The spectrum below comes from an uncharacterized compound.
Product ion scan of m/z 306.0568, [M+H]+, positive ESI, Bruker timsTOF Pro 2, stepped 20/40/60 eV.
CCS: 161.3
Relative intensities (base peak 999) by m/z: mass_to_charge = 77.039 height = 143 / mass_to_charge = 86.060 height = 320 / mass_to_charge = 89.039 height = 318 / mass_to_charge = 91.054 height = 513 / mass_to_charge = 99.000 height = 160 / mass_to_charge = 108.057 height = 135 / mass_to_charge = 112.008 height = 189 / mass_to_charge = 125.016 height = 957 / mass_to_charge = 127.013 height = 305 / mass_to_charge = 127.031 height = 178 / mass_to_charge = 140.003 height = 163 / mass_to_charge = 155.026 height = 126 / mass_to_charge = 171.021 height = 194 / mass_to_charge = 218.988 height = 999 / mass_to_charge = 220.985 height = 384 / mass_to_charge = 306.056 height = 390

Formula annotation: C12H16ClNO4S. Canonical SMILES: COc1cc(C)c(Cl)cc1S(=O)(=O)N1CCOCC1.
